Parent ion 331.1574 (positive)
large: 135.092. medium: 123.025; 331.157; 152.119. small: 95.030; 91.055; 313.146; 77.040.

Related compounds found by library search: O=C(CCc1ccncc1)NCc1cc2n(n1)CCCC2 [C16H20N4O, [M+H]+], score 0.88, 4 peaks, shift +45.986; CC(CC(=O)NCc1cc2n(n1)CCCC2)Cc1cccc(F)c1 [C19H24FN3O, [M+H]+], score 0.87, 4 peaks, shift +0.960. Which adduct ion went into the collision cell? [M+H]+. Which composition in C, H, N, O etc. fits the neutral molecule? C17H19FN4O2. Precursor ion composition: C17H20FN4O2+. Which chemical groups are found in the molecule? amide, benzene ring, pyrazole, aryl fluoride. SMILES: O=C(CNC(=O)c1ccc(F)cc1)NCc1cc2n(n1)CCCC2. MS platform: Bruker timsTOF Pro 2. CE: 20/40/60 eV combined. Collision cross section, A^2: 176.0.
